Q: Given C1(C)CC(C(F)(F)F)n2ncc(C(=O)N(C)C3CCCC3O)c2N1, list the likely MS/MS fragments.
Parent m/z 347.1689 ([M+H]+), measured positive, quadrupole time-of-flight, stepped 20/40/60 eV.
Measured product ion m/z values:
347.170: 100 <C15H22F3N4O2+>
232.070: 78 <C9H9F3N3O+>
136.051: 25 <C6H6N3O+>
98.097: 8 <C6H12N+>
116.108: 6 <C6H14NO+>
206.090: 4 <C8H11F3N3+>
251.151: 3 <C12H19N4O2+>
110.036: 3
94.040: 3 <C4H4N3+>
190.023: 2 <C6H3F3N3O+>
